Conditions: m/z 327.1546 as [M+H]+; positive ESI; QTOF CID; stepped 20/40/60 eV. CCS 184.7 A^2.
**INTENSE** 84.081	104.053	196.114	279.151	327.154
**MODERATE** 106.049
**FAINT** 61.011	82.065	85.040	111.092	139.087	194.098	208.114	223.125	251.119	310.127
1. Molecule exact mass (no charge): 326.1464
2. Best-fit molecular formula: C16H23FN2O2S
3. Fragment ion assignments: 310.127 C16H21FNO2S+; 279.151 C15H20FN2O2+; 196.114 C11H15FNO+; 139.087 C7H11N2O+; 104.053 C4H10NS+; 84.081 C5H10N+; 82.065 C5H8N+
4. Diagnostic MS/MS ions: 84.081 = tetrahydropyridinium (piperidine type)
5. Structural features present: amide; primary amine; thioether; benzene ring; piperidine; aryl fluoride
6. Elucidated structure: CSCCC(N)C(=O)N1CCC(Oc2ccc(F)cc2)CC1
